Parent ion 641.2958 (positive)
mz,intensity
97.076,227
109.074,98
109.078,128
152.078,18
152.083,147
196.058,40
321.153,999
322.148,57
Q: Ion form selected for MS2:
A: [2M+H]+
Q: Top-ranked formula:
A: C16H18F2N4O
Q: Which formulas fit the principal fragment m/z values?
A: 321.153 C16H19F2N4O+, 97.076 C5H9N2+
Q: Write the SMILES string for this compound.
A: Cc1n[nH]c(C)c1CNC(=O)N1CCc2c(F)cc(F)cc2C1
Q: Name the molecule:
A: N-[(3,5-dimethyl-1H-pyrazol-4-yl)methyl]-5,7-difluoro-1,2,3,4-tetrahydroisoquinoline-2-carboxamide
Q: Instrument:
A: Bruker timsTOF Pro 2
Q: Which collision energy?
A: 20/40/60 eV combined
Q: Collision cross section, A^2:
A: 238.4
